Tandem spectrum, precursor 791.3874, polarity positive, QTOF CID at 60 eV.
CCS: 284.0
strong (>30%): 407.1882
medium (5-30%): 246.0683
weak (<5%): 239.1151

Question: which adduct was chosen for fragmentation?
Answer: [2M+Na]+
Question: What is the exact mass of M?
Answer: 384.1984
Question: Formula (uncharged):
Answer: C21H28N4OS
Question: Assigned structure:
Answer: Cc1ccc(CC2CN(C(=O)NCCc3csc(N4CCCC4)n3)C2)cc1
Question: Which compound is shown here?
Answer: 3-[(4-methylphenyl)methyl]-N-{2-[2-(pyrrolidin-1-yl)-1,3-thiazol-4-yl]ethyl}azetidine-1-carboxamide
